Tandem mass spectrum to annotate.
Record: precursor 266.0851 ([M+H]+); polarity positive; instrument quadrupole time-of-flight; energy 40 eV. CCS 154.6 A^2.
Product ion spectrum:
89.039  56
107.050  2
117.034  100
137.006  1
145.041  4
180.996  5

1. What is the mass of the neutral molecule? 265.0773
2. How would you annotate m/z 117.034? C8H5O+
3. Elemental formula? C13H15NO3S
4. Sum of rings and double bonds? 7
5. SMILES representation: CCC1CN(S(=O)(=O)c2cccc3ccoc23)C1
